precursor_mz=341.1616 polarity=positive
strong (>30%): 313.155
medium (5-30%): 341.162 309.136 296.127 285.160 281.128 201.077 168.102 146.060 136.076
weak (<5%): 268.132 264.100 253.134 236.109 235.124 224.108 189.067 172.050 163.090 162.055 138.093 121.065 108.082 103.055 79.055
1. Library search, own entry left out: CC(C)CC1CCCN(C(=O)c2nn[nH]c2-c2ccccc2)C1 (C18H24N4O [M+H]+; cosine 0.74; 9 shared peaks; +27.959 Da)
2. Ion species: [M+H]+
3. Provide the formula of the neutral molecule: C18H20N4O3
4. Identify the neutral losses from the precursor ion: CH4O (methanol) to 309.136
5. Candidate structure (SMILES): COC(=O)C1CC12CCN(C(=O)c1nn[nH]c1-c1ccccc1)CC2
6. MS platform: Bruker timsTOF Pro 2
7. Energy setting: 20 eV
8. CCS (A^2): 176.1
